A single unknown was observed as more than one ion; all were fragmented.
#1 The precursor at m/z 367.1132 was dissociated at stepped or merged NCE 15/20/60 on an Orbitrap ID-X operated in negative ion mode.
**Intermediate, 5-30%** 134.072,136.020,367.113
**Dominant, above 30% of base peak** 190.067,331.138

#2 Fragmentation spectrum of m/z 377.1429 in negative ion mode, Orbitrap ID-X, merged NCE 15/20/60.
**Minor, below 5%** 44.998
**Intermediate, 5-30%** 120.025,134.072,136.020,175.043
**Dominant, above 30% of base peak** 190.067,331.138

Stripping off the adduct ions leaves 332.1438 from 367.1132 as [M+Cl]-, 332.1447 from 377.1429 as [M+HCOO]-.
Question: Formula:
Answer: C17H18F2N4O
Question: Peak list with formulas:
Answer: from the [M+HCOO]- precursor, 331.138 C17H17F2N4O-, 120.025 C7H3FN-
Question: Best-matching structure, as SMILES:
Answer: Cc1ccc(N2CCCC(C(=O)Nc3ccc(F)cc3F)C2)nn1
